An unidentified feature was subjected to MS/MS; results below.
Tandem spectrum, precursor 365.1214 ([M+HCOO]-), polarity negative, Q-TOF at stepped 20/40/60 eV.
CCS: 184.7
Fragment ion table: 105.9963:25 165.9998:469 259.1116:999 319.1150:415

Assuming [M+HCOO]-, what neutral mass results? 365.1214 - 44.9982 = 320.1232 Da.
My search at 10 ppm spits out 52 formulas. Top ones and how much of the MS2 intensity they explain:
C13H24N2O3S2 +1.1 ppm, 100%
C10H17FN6O5 -3.9 ppm, 100%
C14H17FN6S +3.9 ppm, 100%
Fragment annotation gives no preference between C13H24N2O3S2 and C10H17FN6O5; C13H24N2O3S2 is the formula (+1.1 ppm, RDBE 3).
Fragment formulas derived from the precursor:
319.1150 C13H23N2O3S2-, loss of formic acid from the adduct (CH2O2)
259.1116 C11H19N2O3S-, loss of C3H6O2S
165.9998 C4H8NO2S2-, loss of C10H17NO3
Substructure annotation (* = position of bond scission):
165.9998 *S(=O)(=O)N1CCSCC1
Hit: N-[2-(thiomorpholine-4-sulfonyl)ethyl]cyclohexanecarboxamide, C13H24N2O3S2, O=C(NCCS(=O)(=O)N1CCSCC1)C1CCCCC1
